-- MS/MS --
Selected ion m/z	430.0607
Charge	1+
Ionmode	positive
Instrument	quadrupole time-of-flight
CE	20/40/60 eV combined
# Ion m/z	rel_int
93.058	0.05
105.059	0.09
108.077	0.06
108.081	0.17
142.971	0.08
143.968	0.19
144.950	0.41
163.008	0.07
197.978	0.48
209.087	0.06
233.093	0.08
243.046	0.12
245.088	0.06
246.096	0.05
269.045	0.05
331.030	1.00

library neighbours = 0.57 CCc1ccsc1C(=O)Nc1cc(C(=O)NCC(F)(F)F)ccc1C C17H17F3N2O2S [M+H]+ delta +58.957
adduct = [M+H]+
candidate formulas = C18H15ClF3N3O2S (+2.0 ppm), C26H8FN3O3 (-3.6 ppm), C15H19ClF2NO7P (-5.0 ppm), C19H8FN9OS (-5.2 ppm), C12H22ClF2NO7S2 (+9.3 ppm); 289 CHNOPSFCl formulas within 10 ppm
formula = C18H15ClF3N3O2S
groups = amide, aniline nitrogen, benzene ring, thiophene, trifluoromethyl, aryl chloride
smiles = Cc1ccc(C(=O)NCC(F)(F)F)cc1NCc1cnoc1-c1ccc(Cl)s1
name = 3-({[5-(5-chlorothiophen-2-yl)-1,2-oxazol-4-yl]methyl}amino)-4-methyl-N-(2,2,2-trifluoroethyl)benzamide
